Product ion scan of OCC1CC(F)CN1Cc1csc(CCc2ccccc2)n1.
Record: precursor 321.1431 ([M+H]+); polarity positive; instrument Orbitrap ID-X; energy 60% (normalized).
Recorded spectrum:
peaks <- data.frame(mz = c(44.979, 70.995, 91.054, 105.070, 128.062, 132.081, 161.042, 168.081, 169.089, 187.045, 202.069),
  intensity = c(23, 100, 8, 6, 8, 14, 8, 31, 13, 9, 45))
